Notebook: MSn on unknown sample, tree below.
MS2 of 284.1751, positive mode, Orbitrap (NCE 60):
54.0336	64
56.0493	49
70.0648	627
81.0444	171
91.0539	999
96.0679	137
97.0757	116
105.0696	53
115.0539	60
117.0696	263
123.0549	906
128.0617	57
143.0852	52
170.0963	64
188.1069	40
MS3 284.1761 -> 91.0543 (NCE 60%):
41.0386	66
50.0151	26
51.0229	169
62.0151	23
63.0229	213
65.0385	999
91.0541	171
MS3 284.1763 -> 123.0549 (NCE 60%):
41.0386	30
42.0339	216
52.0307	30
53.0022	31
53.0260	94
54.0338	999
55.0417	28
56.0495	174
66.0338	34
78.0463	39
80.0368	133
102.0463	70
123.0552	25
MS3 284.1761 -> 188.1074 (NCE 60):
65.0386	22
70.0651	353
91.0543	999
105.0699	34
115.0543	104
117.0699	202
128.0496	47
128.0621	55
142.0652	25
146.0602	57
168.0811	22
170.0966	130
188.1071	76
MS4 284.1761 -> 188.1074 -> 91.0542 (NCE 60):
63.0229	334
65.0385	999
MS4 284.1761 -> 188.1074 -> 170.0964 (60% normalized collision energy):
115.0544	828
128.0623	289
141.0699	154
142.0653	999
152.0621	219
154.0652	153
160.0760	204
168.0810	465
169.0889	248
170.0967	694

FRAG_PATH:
C17H22N3O+ -(C10H15N3O)-> C7H7+
C17H22N3O+ -(C11H15N)-> C6H7N2O+
C17H22N3O+ -(C5H8N2)-> C12H14NO+ -(C5H7NO)-> C7H7+
C17H22N3O+ -(C5H8N2)-> C12H14NO+ -(H2O)-> C12H12N+
- Adduct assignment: [M+H]+
- MolecularFormula: C17H21N3O
- Any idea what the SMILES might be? Cc1cc(C(=O)N2CCCC2Cc2ccccc2)n(C)n1
